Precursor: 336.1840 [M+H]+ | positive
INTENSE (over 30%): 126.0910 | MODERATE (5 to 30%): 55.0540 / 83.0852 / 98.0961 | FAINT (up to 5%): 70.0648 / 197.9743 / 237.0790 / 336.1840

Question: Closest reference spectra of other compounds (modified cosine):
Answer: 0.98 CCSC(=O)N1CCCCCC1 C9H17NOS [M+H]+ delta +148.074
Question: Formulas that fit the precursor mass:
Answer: C18H26ClN3O (+0.8 ppm), C8H24ClF2N9O (+2.0 ppm), C16H25N5OS (-3.8 ppm); 15 CHNOPSFCl formulas within 5 ppm
Question: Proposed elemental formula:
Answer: C18H26ClN3O
Question: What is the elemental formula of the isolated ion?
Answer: C18H27ClN3O+
Question: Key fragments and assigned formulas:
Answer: 126.0910 C7H12NO+, 98.0961 C6H12N+, 83.0852 C6H11+
Question: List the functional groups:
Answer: aniline nitrogen; urea; benzene ring; piperazine; aryl chloride
Question: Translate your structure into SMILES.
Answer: Cc1ccc(N2CCN(C(=O)N3CCCCCC3)CC2)cc1Cl
Question: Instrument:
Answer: Orbitrap ID-X
Question: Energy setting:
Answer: NCE 30
